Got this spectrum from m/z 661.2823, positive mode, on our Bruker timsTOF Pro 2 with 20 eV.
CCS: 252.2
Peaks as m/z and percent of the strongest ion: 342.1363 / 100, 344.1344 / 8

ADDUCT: [2M+Na]+
FORMULA: C15H21N5OS
